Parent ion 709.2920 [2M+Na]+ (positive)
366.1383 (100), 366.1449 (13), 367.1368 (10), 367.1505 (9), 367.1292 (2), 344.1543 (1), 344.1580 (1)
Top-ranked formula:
C16H20F3N3O2
MS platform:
Bruker timsTOF Pro 2
CE:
20/40/60 eV combined
Collision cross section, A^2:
250.2
